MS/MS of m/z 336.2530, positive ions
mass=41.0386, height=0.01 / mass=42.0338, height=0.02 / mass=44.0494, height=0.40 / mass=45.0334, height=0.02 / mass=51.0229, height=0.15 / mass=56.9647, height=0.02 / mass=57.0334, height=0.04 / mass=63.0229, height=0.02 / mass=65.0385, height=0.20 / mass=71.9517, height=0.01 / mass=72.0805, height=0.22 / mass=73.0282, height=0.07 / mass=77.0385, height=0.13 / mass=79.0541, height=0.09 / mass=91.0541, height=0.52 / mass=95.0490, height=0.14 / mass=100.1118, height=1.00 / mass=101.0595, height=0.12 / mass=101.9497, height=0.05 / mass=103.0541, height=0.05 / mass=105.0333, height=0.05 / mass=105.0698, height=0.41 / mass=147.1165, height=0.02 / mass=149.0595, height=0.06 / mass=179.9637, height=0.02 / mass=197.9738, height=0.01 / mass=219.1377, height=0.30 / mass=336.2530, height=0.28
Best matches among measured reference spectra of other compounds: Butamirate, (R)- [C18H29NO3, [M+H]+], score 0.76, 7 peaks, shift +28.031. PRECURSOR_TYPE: [M+H]+. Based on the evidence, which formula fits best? C20H33NO3. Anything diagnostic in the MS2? 77.0385 = phenyl. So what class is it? Benzene and substituted derivatives / Phenylpropanes. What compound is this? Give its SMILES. CCN(CC)CCOCCOC(=O)C(CC)(CC)c1ccccc1. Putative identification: Oxeladin. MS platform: Orbitrap ID-X, MSn scans merged into one pseudo-MS2. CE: merged NCE 20/30/40/60.
